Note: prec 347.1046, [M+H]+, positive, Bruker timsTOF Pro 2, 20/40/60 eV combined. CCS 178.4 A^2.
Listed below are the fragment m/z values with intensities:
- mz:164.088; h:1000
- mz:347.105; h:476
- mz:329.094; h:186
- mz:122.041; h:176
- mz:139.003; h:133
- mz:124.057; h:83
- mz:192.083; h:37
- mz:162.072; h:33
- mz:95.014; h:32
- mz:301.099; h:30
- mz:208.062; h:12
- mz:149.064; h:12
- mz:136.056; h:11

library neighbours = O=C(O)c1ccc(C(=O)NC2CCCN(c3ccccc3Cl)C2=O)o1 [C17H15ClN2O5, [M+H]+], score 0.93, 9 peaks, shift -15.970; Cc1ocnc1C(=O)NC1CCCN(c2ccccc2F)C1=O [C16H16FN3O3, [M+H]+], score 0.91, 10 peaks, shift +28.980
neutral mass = 346.0965
formula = C17H15FN2O5
precursor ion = C17H16FN2O5+
fragments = 329.094 C17H14FN2O4+; 192.083 C11H11FNO+; 164.088 C10H11FN+; 162.072 C10H9FN+; 139.003 C6H3O4+; 124.057 C7H7FN+; 122.041 C7H5FN+
groups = carboxylic acid; amide; lactam; benzene ring; furan; aryl fluoride
smiles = O=C(O)c1ccc(C(=O)NC2CCCN(c3ccccc3F)C2=O)o1
